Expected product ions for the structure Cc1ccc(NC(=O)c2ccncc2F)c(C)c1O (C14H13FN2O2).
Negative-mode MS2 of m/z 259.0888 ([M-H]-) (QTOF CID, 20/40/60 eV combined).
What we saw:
large [above 30% of base peak]: 162.0561,96.0255,239.0822
medium [5-30%]: 224.0604
small [below 5%]: 195.0554,237.0641,76.0205
